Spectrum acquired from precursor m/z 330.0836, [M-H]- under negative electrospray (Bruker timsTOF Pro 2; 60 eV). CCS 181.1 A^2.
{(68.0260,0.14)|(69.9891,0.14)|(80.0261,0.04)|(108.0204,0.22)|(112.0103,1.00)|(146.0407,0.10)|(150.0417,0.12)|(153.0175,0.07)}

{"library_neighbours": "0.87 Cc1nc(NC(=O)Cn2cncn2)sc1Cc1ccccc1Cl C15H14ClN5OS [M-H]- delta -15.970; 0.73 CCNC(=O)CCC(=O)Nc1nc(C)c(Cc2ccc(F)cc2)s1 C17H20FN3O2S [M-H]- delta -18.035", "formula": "C15H14FN5OS", "precursor_ion": "C15H13FN5OS-", "fragments": "112.0103 C4H4N2S-; 108.0204 C4H2N3O-; 68.0260 C2H2N3-", "smiles": "Cc1nc(NC(=O)Cn2cncn2)sc1Cc1cccc(F)c1"}
